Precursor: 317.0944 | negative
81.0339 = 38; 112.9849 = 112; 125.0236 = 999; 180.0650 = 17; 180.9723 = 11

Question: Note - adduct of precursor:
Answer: [M-H]-
Question: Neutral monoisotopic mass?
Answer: 318.1016
Question: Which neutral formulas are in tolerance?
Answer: C16H15FN2O4 (+0.3 ppm), C17H19O4P (-1.3 ppm), C10H21Cl2FN4O2 (-2.8 ppm); 35 CHNOPSFCl formulas within 5 ppm
Question: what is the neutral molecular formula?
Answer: C16H15FN2O4
Question: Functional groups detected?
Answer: urea, benzene ring, aryl fluoride
Question: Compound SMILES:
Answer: Cc1cc(OC2CN(C(=O)Nc3ccccc3F)C2)cc(=O)o1
Question: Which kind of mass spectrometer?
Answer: Orbitrap ID-X
Question: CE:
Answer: 20% (normalized)
